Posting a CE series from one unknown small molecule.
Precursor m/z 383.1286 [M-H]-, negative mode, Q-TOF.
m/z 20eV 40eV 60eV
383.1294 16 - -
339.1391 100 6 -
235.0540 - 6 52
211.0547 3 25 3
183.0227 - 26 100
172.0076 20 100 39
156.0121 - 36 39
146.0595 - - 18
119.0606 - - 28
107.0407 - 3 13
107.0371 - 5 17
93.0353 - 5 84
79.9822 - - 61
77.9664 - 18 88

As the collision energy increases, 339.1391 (C16H23N2O4S-) gives way to 183.0227 (C7H7N2O2S-) as the dominant ion.
Which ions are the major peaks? 339.1391 C16H23N2O4S-, 235.0540 C11H11N2O2S-, 211.0547 C9H11N2O2S-, 183.0227 C7H7N2O2S-, 172.0076 C6H6NO3S-, 156.0121 C6H6NO2S-, 146.0595 C9H8NO-, 93.0353 C6H5O-
Which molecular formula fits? C17H24N2O6S
Structural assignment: CC1CC2(CCO1)CN(c1ccc(S(N)(=O)=O)cc1C(=O)O)CC(C)O2
